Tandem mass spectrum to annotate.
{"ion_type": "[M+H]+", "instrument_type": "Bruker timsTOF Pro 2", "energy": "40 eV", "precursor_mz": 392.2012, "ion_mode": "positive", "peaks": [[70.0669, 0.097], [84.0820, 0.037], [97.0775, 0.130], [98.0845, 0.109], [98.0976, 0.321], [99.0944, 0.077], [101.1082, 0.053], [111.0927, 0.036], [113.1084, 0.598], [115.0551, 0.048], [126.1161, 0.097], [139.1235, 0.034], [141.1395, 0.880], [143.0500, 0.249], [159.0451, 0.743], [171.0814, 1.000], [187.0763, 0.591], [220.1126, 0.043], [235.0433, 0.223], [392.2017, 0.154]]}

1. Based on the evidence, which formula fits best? C20H29N3O3S
2. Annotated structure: CCOc1ccc(S(=O)(=O)NC(C)CN2CCN(C)CC2)c2ccccc12
